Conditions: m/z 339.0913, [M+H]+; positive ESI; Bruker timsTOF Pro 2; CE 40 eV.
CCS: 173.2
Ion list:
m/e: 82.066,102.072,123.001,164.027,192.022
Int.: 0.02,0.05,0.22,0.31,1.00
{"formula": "C16H16ClFN2O3", "smiles": "Cn1c(C(=O)N2CCC(CF)(C(=O)O)C2)c(Cl)c2ccccc21", "name": "1-(3-chloro-1-methyl-1H-indole-2-carbonyl)-3-(fluoromethyl)pyrrolidine-3-carboxylic acid"}
